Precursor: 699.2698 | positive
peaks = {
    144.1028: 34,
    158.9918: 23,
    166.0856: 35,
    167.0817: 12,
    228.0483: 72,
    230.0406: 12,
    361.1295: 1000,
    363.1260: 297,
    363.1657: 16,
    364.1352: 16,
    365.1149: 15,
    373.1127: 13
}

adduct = [2M+Na]+
formula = C17H23ClN2O3
smiles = COCC(=O)NC(C(=O)NC1CC1c1cccc(Cl)c1)C(C)C
name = (2S)-N-[2-(3-chlorophenyl)cyclopropyl]-2-(2-methoxyacetamido)-3-methylbutanamide
instrument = Bruker timsTOF Pro 2
collision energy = 60 eV
ccs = 254.5
